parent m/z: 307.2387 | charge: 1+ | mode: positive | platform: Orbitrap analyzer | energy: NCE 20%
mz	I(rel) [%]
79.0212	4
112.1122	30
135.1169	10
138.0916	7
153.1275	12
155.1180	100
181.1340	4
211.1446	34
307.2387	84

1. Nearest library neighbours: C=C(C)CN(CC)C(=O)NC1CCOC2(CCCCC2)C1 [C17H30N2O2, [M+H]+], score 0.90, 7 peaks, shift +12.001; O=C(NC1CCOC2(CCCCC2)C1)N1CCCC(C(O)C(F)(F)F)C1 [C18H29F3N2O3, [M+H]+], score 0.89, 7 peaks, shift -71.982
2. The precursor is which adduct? [M+H-H2O]+
3. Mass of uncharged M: 324.2413
4. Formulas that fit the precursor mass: C11H32N8OS (0.0 ppm), C15H33FN2O4 (-1.4 ppm), C18H32N2O3 (+2.1 ppm), C16H34F2N2S (+2.8 ppm), C13H33ClN6O (+4.8 ppm)
5. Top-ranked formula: C18H32N2O3
6. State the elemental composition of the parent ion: C18H31N2O2+
7. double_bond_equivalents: 4
8. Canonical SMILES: C12(CCCCC1)CC(NC(=O)N(C)CC1(O)CCCC1)CCO2
